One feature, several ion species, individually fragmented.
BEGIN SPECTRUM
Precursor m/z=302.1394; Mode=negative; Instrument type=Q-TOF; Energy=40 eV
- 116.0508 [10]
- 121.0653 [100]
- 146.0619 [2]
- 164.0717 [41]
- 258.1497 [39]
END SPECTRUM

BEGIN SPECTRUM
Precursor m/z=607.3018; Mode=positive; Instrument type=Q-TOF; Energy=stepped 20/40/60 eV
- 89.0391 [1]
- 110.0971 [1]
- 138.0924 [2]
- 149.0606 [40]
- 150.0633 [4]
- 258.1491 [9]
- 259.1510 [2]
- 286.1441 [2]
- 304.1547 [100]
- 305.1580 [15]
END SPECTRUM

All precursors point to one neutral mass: 303.1467 from 302.1394 as [M-H]-; 303.1473 from 607.3018 as [2M+H]+.
{"formula": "C17H21NO4", "fragments": "from the [M-H]- precursor, 258.1497 C16H20NO2-; 164.0717 C9H10NO2-; 121.0653 C8H9O-; 116.0508 C8H6N-", "smiles": "c1(COC)ccc(C(=O)N2CC3CCCC3(C(=O)O)C2)cc1"}
